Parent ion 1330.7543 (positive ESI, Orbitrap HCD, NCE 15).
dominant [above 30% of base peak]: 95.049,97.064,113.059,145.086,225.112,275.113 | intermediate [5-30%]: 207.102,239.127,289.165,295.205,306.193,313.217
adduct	[M+NH4]+
formula	C67H108O25
class	Steroidal glycosides
smiles	CC=C(C)C(=O)OC1CC2C(CC=C3CC(OC4CC(OC)C(OC5CC(OC)C(OC6CC(OC)C(OC7CC(OC)C(OC8CC(OC)C(OC9OC(CO)C(O)C(O)C9O)C(C)O8)C(C)O7)C(C)O6)C(C)O5)C(C)O4)CCC32C)C2(O)CCC(C(C)=O)C12C
